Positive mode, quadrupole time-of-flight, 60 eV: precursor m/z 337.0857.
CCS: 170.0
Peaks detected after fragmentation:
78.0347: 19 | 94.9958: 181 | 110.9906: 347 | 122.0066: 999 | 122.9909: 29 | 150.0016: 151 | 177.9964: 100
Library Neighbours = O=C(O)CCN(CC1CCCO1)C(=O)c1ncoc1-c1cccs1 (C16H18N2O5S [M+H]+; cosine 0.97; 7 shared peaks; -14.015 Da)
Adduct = [M+H]+
Neutral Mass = 336.0780
Candidate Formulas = C15H16N2O5S (+1.3 ppm), C7H16Cl2F2N8O (-2.4 ppm), C10H23Cl2N2O4P (+3.5 ppm), C10H16F4N2O4S (+5.2 ppm), C13H13FN6O2S (-6.1 ppm); 101 CHNOPSFCl formulas within 10 ppm
Formula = C15H16N2O5S
Rdbe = 9
Groups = carboxylic acid; amide; thiophene
Smiles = O=C(O)CN(C(=O)c1ncoc1-c1cccs1)C1CCOCC1
